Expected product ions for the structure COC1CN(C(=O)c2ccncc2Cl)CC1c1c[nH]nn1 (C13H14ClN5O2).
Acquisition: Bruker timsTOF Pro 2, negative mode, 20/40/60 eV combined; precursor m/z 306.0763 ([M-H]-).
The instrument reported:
105.046 : 3 | 111.996 : 5 | 118.041 : 6 | 123.042 : 3 | 133.041 : 7 | 138.067 : 4 | 161.046 : 6 | 218.049 : 17 | 274.051 : 48 | 306.077 : 100
